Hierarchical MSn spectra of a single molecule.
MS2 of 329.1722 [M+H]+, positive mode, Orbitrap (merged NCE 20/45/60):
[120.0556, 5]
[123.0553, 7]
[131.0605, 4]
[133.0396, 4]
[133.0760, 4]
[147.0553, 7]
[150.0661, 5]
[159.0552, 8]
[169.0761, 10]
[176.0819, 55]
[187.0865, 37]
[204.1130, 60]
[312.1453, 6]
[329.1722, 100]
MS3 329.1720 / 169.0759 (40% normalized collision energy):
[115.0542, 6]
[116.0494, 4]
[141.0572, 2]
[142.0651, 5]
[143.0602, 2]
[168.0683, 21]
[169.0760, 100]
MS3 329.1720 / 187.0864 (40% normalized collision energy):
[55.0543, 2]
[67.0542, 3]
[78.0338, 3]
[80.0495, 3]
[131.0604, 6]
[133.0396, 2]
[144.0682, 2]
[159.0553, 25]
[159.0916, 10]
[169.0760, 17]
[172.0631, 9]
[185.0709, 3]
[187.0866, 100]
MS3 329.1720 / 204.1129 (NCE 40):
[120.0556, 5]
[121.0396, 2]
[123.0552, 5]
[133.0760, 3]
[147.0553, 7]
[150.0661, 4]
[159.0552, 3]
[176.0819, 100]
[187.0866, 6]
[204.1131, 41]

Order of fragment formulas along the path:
C16H21N6O2+, minus C5H12N4O2 gives C11H9N2+
C16H21N6O2+, minus C5H10N4O gives C11H11N2O+
C16H21N6O2+, minus C5H7N3O gives C11H14N3O+
Question: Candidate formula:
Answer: C16H20N6O2
Question: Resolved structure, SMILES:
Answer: CNC(=O)c1ccn(C2CCCN(c3ccncc3C(N)=O)C2)n1
